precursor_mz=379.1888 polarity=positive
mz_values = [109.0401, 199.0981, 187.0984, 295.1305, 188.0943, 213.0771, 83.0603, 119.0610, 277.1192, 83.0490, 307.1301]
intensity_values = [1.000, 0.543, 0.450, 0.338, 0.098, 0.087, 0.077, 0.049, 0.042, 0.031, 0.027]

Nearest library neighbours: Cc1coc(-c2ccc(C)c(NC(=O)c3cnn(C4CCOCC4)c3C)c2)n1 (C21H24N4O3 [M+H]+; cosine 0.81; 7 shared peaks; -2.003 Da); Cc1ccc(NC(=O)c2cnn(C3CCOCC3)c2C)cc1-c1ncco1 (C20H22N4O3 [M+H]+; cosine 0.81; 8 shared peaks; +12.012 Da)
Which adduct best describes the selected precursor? [M+H]+
Which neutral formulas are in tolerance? C13H28F2N2O8 (+0.4 ppm), C10H29ClFN8O2P (-2.2 ppm), C20H22N6O2 (+2.9 ppm), C15H23ClN10 (+5.2 ppm), C15H20F2N10 (-6.7 ppm); 81 CHNOPSFCl formulas within 10 ppm
Suggest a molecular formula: C20H22N6O2
Determine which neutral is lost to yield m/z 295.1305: C5H8O
Identify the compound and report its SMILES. c1(C)cc(C(=O)Nc2nc3cc(C#N)ccc3n2CC)n(C2CCOCC2)n1
Name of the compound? N-(5-cyano-1-ethyl-1H-1,3-benzodiazol-2-yl)-3-methyl-1-(oxan-4-yl)-1H-pyrazole-5-carboxamide
MS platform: Bruker timsTOF Pro 2
Collision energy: 40 eV
CCS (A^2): 201.2
